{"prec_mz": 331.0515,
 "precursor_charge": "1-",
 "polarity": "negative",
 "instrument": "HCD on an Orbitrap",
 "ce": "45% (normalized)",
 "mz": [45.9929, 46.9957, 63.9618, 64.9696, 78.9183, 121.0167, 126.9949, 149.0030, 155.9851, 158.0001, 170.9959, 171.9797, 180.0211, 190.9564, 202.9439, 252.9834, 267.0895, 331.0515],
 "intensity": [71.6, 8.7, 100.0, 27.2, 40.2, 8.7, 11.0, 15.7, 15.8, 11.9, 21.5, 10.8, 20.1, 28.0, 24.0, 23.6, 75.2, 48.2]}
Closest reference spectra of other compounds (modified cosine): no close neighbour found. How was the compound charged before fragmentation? [M-H]-. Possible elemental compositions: C9H15F2N2O7P (+0.9 ppm), C11H19ClF2N2OS2 (-2.3 ppm), C13H17ClN2O4S (-2.9 ppm), C9H19Cl2N4O3P (+4.8 ppm); 54 CHNOPSFCl formulas within 5 ppm. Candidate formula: C13H17ClN2O4S. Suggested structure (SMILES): CC1CCC(NS(=O)(=O)c2ccc(Cl)c([N+](=O)[O-])c2)CC1. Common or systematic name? 4-chloro-N-(4-methylcyclohexyl)-3-nitrobenzenesulfonamide.
